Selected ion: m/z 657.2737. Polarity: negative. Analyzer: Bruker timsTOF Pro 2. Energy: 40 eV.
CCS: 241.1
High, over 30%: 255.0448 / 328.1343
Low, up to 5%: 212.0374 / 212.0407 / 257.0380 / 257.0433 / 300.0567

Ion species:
[2M-H]-
Chemical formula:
C14H23N3O4S
Main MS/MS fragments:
255.0448 C10H11N2O4S-
Write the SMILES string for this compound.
CC(C)(C)NC(=O)NCCc1ccc(OC)c(S(N)(=O)=O)c1
